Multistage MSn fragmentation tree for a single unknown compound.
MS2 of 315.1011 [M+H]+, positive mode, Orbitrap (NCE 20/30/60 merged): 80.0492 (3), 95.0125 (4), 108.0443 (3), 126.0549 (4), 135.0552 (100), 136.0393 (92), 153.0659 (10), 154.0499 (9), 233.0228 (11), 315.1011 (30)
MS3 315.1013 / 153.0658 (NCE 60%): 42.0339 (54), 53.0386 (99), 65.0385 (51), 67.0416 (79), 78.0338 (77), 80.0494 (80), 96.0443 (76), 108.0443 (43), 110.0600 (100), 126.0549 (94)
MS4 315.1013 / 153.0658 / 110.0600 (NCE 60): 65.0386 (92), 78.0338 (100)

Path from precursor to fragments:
C13H19N2O5S+, minus C6H10O3S gives C7H9N2O2+, minus CHNO gives C6H8NO+
Write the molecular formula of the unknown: C13H18N2O5S
Name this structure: 1-methyl-N-[(oxan-2-yl)methanesulfonyl]-6-oxo-1,6-dihydropyridine-3-carboxamide
Translate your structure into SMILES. O=S(=O)(CC1CCCCO1)NC(=O)c1ccc(=O)n(C)c1
